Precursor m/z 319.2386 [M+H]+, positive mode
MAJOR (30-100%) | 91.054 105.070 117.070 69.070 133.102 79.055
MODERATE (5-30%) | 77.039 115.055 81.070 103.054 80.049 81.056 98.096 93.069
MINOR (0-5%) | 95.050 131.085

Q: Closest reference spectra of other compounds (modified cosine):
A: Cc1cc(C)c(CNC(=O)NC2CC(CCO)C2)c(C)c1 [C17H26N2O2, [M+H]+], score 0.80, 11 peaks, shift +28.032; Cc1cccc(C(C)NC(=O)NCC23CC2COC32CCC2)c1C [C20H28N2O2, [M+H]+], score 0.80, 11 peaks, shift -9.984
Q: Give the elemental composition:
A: C19H30N2O2
Q: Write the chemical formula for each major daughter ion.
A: 133.102 C10H13+, 117.070 C9H9+, 105.070 C8H9+, 91.054 C7H7+, 69.070 C5H9+
Q: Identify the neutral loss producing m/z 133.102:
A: C9H18N2O2
Q: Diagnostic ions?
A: 91.054 = benzyl/tropylium, 77.039 = phenyl
Q: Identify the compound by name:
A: 3-(2-hydroxypropan-2-yl)-N-{3-[4-(propan-2-yl)phenyl]propyl}azetidine-1-carboxamide
Q: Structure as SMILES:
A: CC(C)c1ccc(CCCNC(=O)N2CC(C(C)(C)O)C2)cc1
Q: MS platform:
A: Bruker timsTOF Pro 2
Q: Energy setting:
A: 60 eV
Q: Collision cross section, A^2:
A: 179.5
